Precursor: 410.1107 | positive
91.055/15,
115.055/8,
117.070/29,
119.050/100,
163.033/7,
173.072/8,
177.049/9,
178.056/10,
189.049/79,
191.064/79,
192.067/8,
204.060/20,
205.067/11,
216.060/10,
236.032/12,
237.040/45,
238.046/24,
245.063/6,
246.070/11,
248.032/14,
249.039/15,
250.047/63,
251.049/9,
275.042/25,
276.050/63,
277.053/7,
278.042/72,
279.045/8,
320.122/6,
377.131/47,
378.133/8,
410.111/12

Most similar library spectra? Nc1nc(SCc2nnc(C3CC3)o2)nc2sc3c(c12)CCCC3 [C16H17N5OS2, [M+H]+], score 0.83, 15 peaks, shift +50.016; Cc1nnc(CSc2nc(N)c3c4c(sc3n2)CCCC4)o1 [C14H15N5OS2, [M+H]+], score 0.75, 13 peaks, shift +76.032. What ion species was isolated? [M+H]+. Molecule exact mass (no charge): 409.1031. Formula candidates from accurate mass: C12H21F2NO12 (+0.6 ppm), C20H19N5OS2 (+0.8 ppm), C17H20FN5O2S2 (-2.0 ppm), C24H21Cl2NO (+8.3 ppm); 193 CHNOPSFCl formulas within 10 ppm. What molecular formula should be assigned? C20H19N5OS2. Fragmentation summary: 275.042 C12H11N4S2+; 250.047 C11H12N3S2+; 238.046 C10H12N3S2+; 191.064 C10H11N2S+; 189.049 C10H9N2S+. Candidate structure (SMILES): Cc1ccc(-c2nnc(CSc3nc(N)c4c5c(sc4n3)CCCC5)o2)cc1. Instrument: Bruker timsTOF Pro 2. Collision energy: 40 eV. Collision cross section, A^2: 202.0.
